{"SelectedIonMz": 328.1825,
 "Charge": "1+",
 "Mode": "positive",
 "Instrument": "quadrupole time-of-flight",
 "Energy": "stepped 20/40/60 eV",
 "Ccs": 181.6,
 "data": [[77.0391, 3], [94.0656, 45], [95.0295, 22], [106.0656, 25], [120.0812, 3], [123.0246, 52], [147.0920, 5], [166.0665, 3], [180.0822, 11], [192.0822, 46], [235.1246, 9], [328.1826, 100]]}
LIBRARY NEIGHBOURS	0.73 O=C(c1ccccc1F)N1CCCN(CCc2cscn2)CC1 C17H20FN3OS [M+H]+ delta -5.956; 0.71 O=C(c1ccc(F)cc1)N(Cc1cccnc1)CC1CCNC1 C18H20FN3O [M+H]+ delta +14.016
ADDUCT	[M+H]+
NEUTRAL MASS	327.1747
CANDIDATE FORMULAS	C19H22FN3O (+1.6 ppm), C22H21N3 (+5.1 ppm), C13H27ClFN3O3 (+8.3 ppm); 29 CHNOPSFCl formulas within 10 ppm
FORMULA	C19H22FN3O
FRAGMENTS	192.0822 C11H11FNO+; 123.0246 C7H4FO+; 106.0656 C7H8N+; 95.0295 C6H4F+; 94.0656 C6H8N+
SMILES	Cc1cnccc1CN1CCCN(C(=O)c2cccc(F)c2)CC1
NAME	1-(3-fluorobenzoyl)-4-[(3-methylpyridin-4-yl)methyl]-1,4-diazepane
